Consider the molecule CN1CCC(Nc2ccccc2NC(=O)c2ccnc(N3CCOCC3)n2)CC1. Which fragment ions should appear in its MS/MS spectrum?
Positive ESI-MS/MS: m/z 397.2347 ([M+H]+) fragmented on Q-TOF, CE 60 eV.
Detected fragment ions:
mz,intensity,formula
70.066,15,C4H8N+
82.066,2,C5H8N+
83.074,4,C5H9N+
96.082,5,C6H10N+
98.097,100,C6H12N+
238.108,7,C13H12N5+
282.136,2,C15H16N5O+
Ion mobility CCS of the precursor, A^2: 201.3
